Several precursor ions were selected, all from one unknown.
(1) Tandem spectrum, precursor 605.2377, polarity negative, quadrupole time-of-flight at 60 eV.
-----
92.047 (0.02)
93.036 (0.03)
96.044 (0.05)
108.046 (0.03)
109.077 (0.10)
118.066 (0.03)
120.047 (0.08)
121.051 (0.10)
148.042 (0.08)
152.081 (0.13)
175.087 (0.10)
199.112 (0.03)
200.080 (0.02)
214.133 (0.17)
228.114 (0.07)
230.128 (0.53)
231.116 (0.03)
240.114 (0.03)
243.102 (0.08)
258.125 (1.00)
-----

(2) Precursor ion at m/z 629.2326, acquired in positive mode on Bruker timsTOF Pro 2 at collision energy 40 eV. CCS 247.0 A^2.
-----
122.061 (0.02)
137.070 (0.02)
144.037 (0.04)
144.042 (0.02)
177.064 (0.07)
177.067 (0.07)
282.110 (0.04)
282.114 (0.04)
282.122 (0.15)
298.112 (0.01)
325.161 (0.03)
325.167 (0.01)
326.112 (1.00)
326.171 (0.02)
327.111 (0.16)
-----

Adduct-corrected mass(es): 303.1225 from 605.2377 as [2M-H]-; 303.1217 from 629.2326 as [2M+Na]+.
MolecularFormula: C15H17N3O4. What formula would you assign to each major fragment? from the [2M-H]- precursor, 148.042 C8H6NO2-; 120.047 C7H6NO-; 109.077 C6H9N2-; 108.046 C6H6NO-. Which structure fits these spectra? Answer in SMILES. CCc1nn(C)cc1C(=O)N1CCc2occc2C1C(=O)O.
